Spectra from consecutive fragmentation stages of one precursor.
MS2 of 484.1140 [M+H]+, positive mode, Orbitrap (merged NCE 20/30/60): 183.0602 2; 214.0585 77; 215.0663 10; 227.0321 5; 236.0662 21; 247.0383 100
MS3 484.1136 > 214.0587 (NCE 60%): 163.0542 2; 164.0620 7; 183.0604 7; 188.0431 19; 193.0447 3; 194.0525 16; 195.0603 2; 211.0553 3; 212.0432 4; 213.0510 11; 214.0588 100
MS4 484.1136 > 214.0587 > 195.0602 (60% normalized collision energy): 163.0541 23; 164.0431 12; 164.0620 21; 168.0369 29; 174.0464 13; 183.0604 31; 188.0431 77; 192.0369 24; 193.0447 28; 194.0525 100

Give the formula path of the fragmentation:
C24H20F2N3O4S+ -(C10H12N3O4S)-> C14H8F2+ -(F)-> C14H8F+
formula	C24H19F2N3O4S
name	Baloxavir
smiles	O=C1c2c(O)c(=O)ccn2N(C2c3ccccc3SCc3c2ccc(F)c3F)C2COCCN12
